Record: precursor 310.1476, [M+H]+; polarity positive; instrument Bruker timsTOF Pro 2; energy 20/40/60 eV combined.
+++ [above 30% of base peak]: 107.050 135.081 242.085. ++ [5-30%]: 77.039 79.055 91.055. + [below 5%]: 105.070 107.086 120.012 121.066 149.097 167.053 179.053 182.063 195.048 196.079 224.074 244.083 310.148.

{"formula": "C16H23NO3S", "smiles": "c1c(CNC(=O)CS(=O)C2CCCC2)cccc1OCC"}
